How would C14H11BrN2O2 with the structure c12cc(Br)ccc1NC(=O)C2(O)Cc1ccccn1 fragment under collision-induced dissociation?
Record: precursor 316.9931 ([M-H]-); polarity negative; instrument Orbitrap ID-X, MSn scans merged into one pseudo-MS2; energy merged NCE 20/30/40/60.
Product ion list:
# S, above 30% of base peak
223.9350, 195.9402, 78.9188
# M, 5-30%
316.9921, 224.9427
# W, below 5%
298.9825, 44.9980
